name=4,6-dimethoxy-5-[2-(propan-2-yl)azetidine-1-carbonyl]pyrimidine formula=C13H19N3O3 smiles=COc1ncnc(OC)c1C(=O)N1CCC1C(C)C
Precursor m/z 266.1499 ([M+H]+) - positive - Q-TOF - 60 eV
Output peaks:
80.0130 Th / 29 = C4H2NO+; 82.0297 Th / 97 = C4H4NO+; 100.0378 Th / 18; 107.0234 Th / 41 = C5H3N2O+; 119.0613 Th / 15; 124.0272 Th / 26 = C5H4N2O2+; 167.0473 Th / 100
CCS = 156.8
